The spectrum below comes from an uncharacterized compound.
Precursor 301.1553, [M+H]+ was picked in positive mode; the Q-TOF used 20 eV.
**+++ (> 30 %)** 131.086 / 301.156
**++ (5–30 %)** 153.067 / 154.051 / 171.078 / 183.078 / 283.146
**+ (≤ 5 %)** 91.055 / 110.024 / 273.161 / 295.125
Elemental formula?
C17H20N2O3
Output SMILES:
Cc1cc(C(=O)N2CCOC(CCc3ccccc3)C2)on1
